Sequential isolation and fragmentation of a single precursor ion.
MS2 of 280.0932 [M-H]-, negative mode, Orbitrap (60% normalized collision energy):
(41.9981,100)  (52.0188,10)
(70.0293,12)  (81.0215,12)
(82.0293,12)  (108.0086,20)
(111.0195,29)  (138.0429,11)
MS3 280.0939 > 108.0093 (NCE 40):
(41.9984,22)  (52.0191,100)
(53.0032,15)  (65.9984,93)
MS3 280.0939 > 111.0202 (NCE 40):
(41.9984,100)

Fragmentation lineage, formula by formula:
C12H14N3O5- -(C7H12N2O3)-> C5H2NO2-
C12H14N3O5- -(C8H11NO3)-> C4H3N2O2-
Best-fit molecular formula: C12H15N3O5. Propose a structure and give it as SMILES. O=C(O)CN(CC1CC1)C(=O)Cn1ccc(=O)[nH]c1=O. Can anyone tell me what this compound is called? 2-[N-(cyclopropylmethyl)-2-(2,4-dioxo-1,2,3,4-tetrahydropyrimidin-1-yl)acetamido]acetic acid.
